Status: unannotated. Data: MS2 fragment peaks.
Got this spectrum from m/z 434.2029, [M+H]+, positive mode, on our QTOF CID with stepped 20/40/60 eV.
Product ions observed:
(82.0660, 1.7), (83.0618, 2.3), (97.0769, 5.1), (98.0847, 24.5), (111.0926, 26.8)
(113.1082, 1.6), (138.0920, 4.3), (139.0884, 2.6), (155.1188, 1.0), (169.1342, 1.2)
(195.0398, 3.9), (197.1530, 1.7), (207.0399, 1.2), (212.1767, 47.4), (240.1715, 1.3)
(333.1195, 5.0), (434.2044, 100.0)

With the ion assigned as [M+H]+, the free molecule has mass 434.2029 - 1.0073 = 433.1956.
Elemental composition C21H28FN5O2S (+2.0 ppm, RDBE 10), picked from 130 formulas within 10 ppm.
Annotated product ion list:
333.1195 C16H18FN4OS+, loss of C5H11NO
212.1767 C11H22N3O+, loss of C10H7FN2OS
195.0398 C9H8FN2S+, loss of C12H21N3O2
111.0926 C6H11N2+, loss of C15H18FN3O2S
98.0847 C5H10N2+, loss of C16H19FN3O2S
97.0769 C5H9N2+, loss of C16H20FN3O2S
Taken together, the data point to 2-[4-({[4-(4-fluorophenyl)-1,3-thiazol-2-yl]carbamoyl}methyl)piperazin-1-yl]-N-(2-methylpropyl)acetamide (C21H28FN5O2S; CC(C)CNC(=O)CN1CCN(CC(=O)Nc2nc(-c3ccc(F)cc3)cs2)CC1).
